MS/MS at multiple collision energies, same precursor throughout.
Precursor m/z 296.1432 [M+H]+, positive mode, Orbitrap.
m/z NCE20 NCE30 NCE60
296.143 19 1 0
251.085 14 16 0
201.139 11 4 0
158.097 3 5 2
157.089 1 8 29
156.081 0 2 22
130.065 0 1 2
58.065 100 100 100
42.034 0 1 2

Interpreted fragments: 251.085 C12H15N2O2S+; 201.139 C13H17N2+; 157.089 C11H11N+; 156.081 C11H10N+; 58.065 C3H8N+
Molecular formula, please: C14H21N3O2S
Can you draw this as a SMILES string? CNS(=O)(=O)Cc1ccc2[nH]cc(CCN(C)C)c2c1
Which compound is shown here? sumatriptan
